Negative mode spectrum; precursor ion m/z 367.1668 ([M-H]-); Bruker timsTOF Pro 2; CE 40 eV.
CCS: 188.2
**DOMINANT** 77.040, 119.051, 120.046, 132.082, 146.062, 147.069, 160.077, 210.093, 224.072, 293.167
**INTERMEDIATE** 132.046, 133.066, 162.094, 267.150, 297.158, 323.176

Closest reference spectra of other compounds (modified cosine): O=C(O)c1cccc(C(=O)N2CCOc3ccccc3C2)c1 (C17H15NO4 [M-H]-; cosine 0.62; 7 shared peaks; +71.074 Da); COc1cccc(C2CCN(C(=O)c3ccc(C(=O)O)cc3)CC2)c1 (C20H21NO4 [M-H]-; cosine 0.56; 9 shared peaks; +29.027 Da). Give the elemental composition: C21H24N2O4. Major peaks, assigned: 224.072 C14H10NO2-, 146.062 C9H8NO-, 120.046 C7H6NO-, 119.051 C8H7O-, 77.040 C6H5-. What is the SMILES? COc1ccc(CN2CCCN(C(=O)c3cccc(C(=O)O)c3)CC2)cc1.
